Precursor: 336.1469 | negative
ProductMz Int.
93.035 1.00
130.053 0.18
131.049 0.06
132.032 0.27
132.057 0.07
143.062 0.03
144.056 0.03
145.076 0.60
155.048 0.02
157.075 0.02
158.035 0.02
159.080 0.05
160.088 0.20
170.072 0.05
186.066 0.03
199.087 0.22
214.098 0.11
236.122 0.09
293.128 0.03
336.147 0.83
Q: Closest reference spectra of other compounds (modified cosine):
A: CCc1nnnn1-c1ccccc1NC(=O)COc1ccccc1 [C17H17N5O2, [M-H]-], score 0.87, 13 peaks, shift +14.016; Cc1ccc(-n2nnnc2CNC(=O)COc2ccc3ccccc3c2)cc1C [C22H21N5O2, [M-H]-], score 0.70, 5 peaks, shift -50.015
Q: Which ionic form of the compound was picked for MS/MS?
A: [M-H]-
Q: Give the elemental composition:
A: C18H19N5O2
Q: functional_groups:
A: amide, benzene ring
Q: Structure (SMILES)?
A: CCc1nnnn1-c1ccccc1NC(=O)C(C)Oc1ccccc1
Q: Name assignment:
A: N-[2-(5-ethyl-1H-1,2,3,4-tetrazol-1-yl)phenyl]-2-phenoxypropanamide
Q: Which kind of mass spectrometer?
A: Bruker timsTOF Pro 2
Q: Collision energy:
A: 20/40/60 eV combined
Q: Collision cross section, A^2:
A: 179.3
